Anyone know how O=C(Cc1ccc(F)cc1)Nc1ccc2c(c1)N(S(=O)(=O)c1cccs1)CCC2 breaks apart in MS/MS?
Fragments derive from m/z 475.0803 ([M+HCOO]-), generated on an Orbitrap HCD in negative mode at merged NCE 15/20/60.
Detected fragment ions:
No.	mass/charge	int [%]
1	429.0749	100
2	282.1168	3
3	281.1086	5
4	255.0587	2
5	227.0273	3
6	173.0709	87
7	171.0554	6
8	146.9572	23
9	135.0244	7
10	109.0452	13
11	82.9954	40
12	44.9977	7
